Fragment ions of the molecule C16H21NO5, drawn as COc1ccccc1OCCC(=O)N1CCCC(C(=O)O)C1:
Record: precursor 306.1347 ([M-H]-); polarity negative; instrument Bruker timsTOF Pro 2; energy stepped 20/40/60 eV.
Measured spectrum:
108.0217 (999, C6H4O2-), 123.0453 (481, C7H7O2-), 138.0925 (287, C8H12NO-), 182.0825 (762, C9H12NO3-)
Collision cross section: 184.9
